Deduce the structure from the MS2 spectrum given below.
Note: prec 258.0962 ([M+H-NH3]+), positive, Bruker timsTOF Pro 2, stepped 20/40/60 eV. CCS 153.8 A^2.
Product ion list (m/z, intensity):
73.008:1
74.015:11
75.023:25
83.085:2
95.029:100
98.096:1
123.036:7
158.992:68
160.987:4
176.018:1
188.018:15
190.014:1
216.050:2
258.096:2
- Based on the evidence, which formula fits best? C12H19FN2O2S
- Can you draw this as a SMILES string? c1(F)ccc(S(=O)(=O)NCC(N)(CC)CC)cc1
